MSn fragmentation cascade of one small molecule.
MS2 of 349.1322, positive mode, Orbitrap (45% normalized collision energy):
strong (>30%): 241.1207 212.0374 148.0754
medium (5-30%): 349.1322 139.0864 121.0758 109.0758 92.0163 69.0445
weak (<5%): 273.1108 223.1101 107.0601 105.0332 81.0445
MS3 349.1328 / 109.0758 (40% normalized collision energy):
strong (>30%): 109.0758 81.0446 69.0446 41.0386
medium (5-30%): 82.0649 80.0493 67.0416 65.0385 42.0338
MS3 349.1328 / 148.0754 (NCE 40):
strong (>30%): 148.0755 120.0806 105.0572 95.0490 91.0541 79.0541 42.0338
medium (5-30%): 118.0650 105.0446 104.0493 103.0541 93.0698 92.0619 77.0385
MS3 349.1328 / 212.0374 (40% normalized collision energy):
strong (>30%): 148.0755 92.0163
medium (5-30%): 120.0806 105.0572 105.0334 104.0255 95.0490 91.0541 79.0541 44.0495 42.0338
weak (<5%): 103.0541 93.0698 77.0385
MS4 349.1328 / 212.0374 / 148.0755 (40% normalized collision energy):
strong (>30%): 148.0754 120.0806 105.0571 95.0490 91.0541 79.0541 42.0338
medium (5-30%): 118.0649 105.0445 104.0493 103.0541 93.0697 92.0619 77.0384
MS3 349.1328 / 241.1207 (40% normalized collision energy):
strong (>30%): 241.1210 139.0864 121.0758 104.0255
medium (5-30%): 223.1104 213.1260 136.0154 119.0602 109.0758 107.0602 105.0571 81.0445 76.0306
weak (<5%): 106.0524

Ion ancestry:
C16H21N4O3S+, minus C10H12N2O3S gives C6H9N2+
C16H21N4O3S+, minus C7H11N3O2S gives C9H10NO+
C16H21N4O3S+, minus C7H11N3 gives C9H10NO3S+, minus O2S gives C9H10NO+
C16H21N4O3S+, minus C2H6NO2S gives C14H15N3O+
Adduct: [M+H]+
Formula: C16H20N4O3S
Smiles: CN(C)S(=O)(=O)c1ccc(C(=O)N2CC(Cn3ccnc3)C2)cc1
